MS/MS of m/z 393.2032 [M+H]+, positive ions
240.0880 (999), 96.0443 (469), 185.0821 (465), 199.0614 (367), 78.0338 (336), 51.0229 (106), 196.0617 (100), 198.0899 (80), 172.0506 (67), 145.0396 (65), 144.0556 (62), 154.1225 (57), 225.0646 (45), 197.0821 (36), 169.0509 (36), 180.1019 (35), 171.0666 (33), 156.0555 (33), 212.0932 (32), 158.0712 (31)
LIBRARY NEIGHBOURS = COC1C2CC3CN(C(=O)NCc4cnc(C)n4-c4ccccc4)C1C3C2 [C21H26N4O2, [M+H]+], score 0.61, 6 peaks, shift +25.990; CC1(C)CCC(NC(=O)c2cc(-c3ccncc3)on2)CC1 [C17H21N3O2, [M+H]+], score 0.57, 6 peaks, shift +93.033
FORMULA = C21H24N6O2
SMILES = COC1C2CC3CN(C(=O)Nc4c(-c5cnn(C)c5)nc5ccccn45)C1C3C2
INSTRUMENT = Orbitrap ID-X, MSn scans merged into one pseudo-MS2
COLLISION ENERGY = merged NCE 20/40/45/60
